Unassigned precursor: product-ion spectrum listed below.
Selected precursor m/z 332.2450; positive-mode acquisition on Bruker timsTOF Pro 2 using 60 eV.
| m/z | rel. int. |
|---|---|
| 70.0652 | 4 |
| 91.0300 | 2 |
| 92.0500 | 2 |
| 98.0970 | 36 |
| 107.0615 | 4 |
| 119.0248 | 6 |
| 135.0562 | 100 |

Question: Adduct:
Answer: [M+H]+
Question: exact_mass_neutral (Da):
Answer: 331.2372
Question: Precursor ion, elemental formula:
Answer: C18H30N5O+
Question: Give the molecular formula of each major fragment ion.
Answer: 135.0562 C7H7N2O+; 119.0248 C6H3N2O+; 107.0615 C6H7N2+; 98.0970 C6H12N+; 70.0652 C4H8N+
Question: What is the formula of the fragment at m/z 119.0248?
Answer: C6H3N2O+
Question: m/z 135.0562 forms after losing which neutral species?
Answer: C11H23N3
Question: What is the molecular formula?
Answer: C18H29N5O
Question: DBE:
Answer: 7
Question: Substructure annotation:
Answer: tertiary amine; urea; pyridine; piperidine
Question: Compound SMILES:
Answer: Cc1ccc(NC(=O)NC2CCN(C3CCN(C)CC3)CC2)cn1
